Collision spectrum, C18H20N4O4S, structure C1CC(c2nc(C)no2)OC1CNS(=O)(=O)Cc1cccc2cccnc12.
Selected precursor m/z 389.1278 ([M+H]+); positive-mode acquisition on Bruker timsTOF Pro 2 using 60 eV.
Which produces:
{115.055, 6.8},{116.051, 2.9},{141.058, 5.6},{142.065, 100.0}
CCS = 181.4
